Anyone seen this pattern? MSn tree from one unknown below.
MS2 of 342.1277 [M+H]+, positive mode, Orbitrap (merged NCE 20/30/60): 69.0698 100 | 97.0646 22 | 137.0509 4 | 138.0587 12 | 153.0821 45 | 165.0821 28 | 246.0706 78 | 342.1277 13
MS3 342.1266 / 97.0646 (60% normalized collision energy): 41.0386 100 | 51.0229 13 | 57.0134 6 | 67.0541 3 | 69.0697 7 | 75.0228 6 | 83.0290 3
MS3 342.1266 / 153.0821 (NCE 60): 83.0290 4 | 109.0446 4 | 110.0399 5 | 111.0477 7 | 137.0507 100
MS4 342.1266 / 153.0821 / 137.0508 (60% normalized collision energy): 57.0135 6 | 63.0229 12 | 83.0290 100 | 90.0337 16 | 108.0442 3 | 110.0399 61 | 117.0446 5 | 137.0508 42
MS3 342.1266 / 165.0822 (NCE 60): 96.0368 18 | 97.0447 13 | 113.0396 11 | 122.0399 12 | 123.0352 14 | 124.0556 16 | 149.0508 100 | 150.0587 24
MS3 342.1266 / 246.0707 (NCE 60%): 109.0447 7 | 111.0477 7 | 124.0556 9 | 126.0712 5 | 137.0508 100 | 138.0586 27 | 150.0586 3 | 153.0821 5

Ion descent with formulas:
C15H21FN3O3S+, minus C9H12FN3O2S gives C6H9O+
C15H21FN3O3S+, minus C7H11NO3S gives C8H10FN2+, minus CH4 gives C7H6FN2+
C15H21FN3O3S+, minus C6H11NO3S gives C9H10FN2+
C15H21FN3O3S+, minus C6H8O gives C9H13FN3O2S+
1. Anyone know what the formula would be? C15H20FN3O3S
2. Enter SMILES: CN1c2ccc(F)cc2N(CCNC(=O)C2CCCC2)S1(=O)=O
